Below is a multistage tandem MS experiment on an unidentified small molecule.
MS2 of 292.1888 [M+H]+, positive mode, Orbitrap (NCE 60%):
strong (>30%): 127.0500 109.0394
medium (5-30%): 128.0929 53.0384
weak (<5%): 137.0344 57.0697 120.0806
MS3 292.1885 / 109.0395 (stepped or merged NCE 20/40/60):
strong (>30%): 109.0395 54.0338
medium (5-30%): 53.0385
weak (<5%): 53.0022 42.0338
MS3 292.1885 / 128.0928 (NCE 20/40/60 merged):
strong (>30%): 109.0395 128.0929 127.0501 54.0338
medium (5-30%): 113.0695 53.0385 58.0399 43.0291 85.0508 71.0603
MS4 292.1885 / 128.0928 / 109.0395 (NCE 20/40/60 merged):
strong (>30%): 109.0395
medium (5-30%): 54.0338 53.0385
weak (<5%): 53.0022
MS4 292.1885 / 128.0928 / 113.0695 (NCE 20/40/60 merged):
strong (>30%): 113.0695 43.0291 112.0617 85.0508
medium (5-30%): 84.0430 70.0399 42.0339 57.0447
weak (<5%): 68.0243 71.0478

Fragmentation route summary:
C13H22N7O+, minus C8H17N5 gives C5H5N2O+
C13H22N7O+, minus C9H12N2O gives C4H10N5+, minus CH3 gives C3H7N5+
1. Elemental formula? C13H21N7O
2. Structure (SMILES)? Cc1cc(C(=O)Nc2nc(N(C)C)n[nH]2)nn1C(C)(C)C
